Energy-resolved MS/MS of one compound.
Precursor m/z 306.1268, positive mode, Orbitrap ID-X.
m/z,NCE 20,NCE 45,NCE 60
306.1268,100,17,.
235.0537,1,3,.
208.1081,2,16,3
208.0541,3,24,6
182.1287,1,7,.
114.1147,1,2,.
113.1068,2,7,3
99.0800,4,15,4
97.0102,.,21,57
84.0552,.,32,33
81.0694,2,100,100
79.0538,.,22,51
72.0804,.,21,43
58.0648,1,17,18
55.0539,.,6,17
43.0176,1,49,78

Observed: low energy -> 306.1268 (C15H20N3O2S+) base peak; high energy -> 81.0694 (C6H9+) base peak.
Anyone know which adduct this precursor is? [M+H]+
Determine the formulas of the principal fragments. 208.1081 C10H14N3O2+, 208.0541 C9H10N3OS+, 99.0800 C6H11O+, 97.0102 C5H5S+, 84.0552 C3H6N3+, 81.0694 C6H9+, 79.0538 C6H7+, 55.0539 C4H7+
Candidate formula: C15H19N3O2S
Structure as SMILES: O=C(Cc1ccsc1)Nc1cnn(CC2CCCCO2)c1
